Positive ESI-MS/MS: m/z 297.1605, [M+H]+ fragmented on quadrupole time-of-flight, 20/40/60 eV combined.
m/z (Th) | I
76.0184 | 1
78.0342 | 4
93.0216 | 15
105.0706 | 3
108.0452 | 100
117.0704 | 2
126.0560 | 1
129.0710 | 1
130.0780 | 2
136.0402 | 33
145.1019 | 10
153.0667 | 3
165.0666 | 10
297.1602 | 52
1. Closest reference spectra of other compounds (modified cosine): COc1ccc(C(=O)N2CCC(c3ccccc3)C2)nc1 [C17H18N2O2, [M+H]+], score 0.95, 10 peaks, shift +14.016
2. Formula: C18H20N2O2
3. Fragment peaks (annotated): 136.0402 C7H6NO2+, 108.0452 C6H6NO+, 93.0216 C5H3NO+
4. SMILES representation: C(=O)(c1ccc(OC)cn1)N1CCC(c2ccccc2C)C1
